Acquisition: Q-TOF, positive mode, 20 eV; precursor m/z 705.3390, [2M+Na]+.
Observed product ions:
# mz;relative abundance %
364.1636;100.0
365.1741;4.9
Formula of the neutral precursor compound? C19H23N3O3
MS2 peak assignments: 364.1636 C19H23N3NaO3+
